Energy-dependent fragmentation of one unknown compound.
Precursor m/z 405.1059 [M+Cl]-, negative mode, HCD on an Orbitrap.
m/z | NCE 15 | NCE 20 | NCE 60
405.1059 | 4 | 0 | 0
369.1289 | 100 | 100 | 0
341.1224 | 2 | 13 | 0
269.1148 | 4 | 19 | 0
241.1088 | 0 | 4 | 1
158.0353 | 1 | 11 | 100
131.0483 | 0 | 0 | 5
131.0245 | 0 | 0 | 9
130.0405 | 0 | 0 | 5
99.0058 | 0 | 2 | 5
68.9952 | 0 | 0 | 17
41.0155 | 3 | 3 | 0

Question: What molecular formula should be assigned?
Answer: C15H17F3N6O2
Question: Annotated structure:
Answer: n1ncn(-c2ccc(NC(=O)N3CCCC(OCC(F)(F)F)C3)cc2)n1
